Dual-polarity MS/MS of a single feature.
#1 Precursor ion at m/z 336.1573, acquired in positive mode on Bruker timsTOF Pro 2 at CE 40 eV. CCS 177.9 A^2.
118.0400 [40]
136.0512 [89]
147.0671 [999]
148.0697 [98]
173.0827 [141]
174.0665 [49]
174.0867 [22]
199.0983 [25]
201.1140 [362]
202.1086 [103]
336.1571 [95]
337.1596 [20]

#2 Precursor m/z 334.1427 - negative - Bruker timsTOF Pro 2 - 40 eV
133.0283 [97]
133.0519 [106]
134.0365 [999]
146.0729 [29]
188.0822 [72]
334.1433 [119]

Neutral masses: 335.1500 from 336.1573 as [M+H]+, 335.1500 from 334.1427 as [M-H]-.
- Which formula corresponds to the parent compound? C17H17N7O
- Can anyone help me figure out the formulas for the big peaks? from the [M-H]- precursor, 188.0822 C10H10N3O-; 134.0365 C6H4N3O-; 133.0519 C6H5N4-
- Annotated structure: O=c1[nH]c2cccnc2n1C1CCN(c2ncnc3[nH]ccc23)CC1
